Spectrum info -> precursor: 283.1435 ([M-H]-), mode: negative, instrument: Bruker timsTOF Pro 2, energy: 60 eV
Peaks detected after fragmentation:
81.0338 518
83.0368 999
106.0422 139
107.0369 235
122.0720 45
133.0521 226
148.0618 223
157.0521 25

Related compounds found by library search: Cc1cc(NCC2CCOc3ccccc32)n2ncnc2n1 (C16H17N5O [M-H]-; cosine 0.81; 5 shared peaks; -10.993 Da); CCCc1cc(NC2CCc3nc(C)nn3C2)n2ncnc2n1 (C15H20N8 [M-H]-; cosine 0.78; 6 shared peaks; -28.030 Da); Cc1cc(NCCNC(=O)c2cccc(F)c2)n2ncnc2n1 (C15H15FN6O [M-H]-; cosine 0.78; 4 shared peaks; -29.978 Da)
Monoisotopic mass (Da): 284.1498
Elemental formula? C13H16N8
Identify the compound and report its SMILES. Cc1cc(N2CCCC(c3nnc[nH]3)C2)n2ncnc2n1
